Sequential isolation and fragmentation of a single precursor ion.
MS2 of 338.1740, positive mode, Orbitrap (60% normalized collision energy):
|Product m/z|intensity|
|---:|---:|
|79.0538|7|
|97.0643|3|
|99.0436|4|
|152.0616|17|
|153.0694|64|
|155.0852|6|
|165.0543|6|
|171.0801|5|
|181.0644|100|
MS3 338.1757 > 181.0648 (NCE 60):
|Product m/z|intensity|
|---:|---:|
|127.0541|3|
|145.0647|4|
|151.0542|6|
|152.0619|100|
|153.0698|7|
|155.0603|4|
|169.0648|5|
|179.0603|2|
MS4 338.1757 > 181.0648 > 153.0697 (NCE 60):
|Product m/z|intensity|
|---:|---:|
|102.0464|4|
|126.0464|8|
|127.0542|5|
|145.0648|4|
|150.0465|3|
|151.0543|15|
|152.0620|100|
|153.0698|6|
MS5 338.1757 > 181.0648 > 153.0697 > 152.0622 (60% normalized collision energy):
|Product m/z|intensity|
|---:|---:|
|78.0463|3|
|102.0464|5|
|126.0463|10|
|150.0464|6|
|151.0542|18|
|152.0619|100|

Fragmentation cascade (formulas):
C21H24NO3+ -(C8H15NO2)-> C13H9O+ -(CO)-> C12H9+ -(H)-> C12H8+
Ion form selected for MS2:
[M+H]+
Which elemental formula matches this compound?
C21H23NO3
Please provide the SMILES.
O=C(NC1CCC2OCCOC2C1)c1ccc(-c2ccccc2)cc1
